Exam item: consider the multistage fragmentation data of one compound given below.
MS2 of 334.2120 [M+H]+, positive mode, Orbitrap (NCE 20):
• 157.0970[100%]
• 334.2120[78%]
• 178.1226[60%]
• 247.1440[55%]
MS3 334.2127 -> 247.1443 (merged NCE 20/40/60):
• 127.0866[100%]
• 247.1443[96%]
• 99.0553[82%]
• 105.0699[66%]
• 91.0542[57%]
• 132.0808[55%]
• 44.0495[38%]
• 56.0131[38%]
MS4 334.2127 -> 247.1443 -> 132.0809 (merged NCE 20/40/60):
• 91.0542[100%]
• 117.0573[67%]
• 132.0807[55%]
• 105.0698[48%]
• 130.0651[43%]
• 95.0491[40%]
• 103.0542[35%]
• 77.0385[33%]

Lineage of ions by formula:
C18H28N3O3+ -(C4H9NO)-> C14H19N2O2+ -(C5H9NO2)-> C9H10N+
{"formula": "C18H27N3O3", "smiles": "C(CNC(=O)N1CCCOC(c2ccccc2)C1)N1CCOCC1"}
